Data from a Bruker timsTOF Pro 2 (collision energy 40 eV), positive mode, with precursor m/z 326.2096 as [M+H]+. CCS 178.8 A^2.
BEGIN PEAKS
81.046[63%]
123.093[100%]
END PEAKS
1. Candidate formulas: C17H23N7 (+2.6 ppm), C11H25F2N7O2 (-4.5 ppm), C21H27NO2 (-5.7 ppm), C15H33Cl2N3 (-8.7 ppm); 24 CHNOPSFCl formulas within 10 ppm
2. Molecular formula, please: C17H23N7
3. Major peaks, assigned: 123.093 C7H11N2+, 81.046 C4H5N2+
4. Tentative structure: C(#N)c1nccnc1N1CCCN(Cc2cnn(CCC)c2)CC1
